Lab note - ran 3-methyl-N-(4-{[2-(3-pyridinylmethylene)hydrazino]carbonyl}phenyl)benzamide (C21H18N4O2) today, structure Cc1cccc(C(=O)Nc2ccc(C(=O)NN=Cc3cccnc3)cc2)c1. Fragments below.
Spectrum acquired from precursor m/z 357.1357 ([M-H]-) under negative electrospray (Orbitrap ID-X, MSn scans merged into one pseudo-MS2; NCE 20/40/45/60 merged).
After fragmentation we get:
>30% at m/z 210.0923.
5-30% at m/z 41.9984 91.0553 92.0506 94.0299 122.0248 253.0983 357.1345.
<5% at m/z 118.0299 135.0564 209.0846.
